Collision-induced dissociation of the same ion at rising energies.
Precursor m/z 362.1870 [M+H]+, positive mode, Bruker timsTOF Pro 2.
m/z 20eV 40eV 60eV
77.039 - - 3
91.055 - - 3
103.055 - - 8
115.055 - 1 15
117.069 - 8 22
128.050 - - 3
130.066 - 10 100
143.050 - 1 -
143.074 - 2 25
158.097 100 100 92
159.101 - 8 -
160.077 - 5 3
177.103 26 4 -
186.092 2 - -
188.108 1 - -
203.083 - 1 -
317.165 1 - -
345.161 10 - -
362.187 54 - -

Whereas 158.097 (C11H12N+) is the most intense fragment under gentle conditions, 130.066 (C9H8N+) prevails under harsh ones.
formula	C22H23N3O2
smiles	CCn1cc(CC(=O)N2CCc3c(cccc3C(N)=O)C2)c2ccccc21
